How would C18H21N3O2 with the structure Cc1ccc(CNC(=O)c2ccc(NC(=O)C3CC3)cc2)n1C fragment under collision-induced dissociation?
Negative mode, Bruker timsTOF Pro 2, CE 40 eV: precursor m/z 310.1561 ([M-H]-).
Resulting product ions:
- 159.0689	999
- 118.0298	199
- 310.1559	197
- 92.0499	196
- 134.0483	169
- 160.0765	150
- 242.1305	121
- 242.1354	42
CCS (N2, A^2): 189.9
